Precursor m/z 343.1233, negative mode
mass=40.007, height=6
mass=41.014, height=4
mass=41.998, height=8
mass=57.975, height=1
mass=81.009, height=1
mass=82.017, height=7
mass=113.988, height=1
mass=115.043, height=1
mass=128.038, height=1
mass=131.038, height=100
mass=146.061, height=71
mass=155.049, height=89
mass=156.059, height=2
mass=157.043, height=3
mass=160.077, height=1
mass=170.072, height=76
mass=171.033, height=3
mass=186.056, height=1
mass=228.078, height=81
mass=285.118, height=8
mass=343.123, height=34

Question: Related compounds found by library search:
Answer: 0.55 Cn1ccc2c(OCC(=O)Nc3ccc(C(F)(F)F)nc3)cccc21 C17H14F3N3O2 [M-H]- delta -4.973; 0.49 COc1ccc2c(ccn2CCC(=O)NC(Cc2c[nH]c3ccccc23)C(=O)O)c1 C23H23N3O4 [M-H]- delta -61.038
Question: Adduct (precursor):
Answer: [M-H]-
Question: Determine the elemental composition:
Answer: C17H20N4O2S
Question: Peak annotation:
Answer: 285.118 C15H17N4S-; 146.061 C9H8NO-; 131.038 C8H5NO-; 41.998 CNO-
Question: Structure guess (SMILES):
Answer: CC(C)Cc1nnc(NC(=O)COc2cccc3c2ccn3C)s1
Question: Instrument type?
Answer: Orbitrap ID-X, MSn scans merged into one pseudo-MS2
Question: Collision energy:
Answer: stepped or merged NCE 20/40/45/60
